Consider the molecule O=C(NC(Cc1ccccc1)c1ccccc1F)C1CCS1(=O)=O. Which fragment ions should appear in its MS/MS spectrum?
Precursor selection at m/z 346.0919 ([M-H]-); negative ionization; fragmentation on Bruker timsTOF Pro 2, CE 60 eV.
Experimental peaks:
m/z (Th),RA,annotation
195.082,69,
193.066,17,
118.067,13,
116.050,20,C8H6N-
105.001,48,C3H5O2S-
91.054,31,C7H7-
78.986,42,CH3O2S-
63.963,100,O2S-
CCS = 178.3
